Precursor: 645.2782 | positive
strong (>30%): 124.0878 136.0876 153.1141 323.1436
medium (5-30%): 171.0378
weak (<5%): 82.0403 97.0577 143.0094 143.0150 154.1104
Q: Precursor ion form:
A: [2M+H]+
Q: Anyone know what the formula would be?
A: C16H20ClFN4
Q: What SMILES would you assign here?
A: CC(C)(NCc1nnc2n1CCCC2)c1cccc(Cl)c1F
Q: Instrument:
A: Bruker timsTOF Pro 2
Q: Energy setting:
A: 60 eV
Q: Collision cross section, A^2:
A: 240.7
